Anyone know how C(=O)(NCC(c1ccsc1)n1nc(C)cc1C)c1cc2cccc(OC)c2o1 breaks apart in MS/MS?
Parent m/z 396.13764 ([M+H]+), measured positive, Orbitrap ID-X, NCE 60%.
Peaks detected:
175.03906:100[C10H7O3+] 119.04903:10[C8H7O+] 110.98978:5 117.03336:4[C8H5O+] 97.07587:4[C5H9N2+] 152.01642:4[C7H6NOS+] 135.04404:2[C8H7O2+]
